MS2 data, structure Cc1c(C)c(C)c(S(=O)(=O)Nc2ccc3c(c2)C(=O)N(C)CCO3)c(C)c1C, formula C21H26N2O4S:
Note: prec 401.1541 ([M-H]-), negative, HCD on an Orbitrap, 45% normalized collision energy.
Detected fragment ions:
	58.0291=33
	63.9617=92
	96.9593=70
	147.1169=26
	174.0550=57
	190.0737=57
	211.0785=100
	401.1526=53
